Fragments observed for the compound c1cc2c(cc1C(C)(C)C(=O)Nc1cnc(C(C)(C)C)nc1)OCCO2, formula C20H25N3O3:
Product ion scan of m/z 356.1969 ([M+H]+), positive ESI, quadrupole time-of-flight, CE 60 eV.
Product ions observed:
Large, > 30 %: 149.060, 177.091
Medium, 5–30 %: 137.061, 137.095, 152.119, 136.053, 105.071, 136.088, 163.074, 162.068, 109.068, 121.066
Collision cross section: 197.3
